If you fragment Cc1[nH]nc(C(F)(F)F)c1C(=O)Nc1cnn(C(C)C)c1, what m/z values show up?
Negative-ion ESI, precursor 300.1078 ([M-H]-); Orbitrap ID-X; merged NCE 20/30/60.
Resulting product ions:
102.009,4 [C5N3-] 117.020,3 132.020,6 141.020,27 142.028,11 152.026,100 190.029,19 191.037,12 233.084,98 260.095,42 [C12H11FN5O-] 280.101,96 [C12H12F2N5O-] 300.107,86 [C12H13F3N5O-]
